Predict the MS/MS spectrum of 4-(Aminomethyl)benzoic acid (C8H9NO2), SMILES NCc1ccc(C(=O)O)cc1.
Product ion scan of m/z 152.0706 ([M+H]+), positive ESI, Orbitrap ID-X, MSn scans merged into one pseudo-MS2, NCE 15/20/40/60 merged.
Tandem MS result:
51.0229 11
53.0385 7
55.0177 7
65.0384 6
77.0384 20
79.0541 13
89.0384 5
90.0463 2
95.0490 46
107.0490 100
135.0438 88
